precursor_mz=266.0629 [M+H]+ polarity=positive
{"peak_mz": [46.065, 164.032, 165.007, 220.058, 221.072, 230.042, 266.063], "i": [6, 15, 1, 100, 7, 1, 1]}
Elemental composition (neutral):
C10H10F3NO4
What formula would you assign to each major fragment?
220.058 C9H9F3NO2+, 164.032 C6H5F3NO+
Canonical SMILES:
CC(O)(Cn1cc(C(F)(F)F)ccc1=O)C(=O)O
Instrument:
Orbitrap ID-X
Energy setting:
30% (normalized)
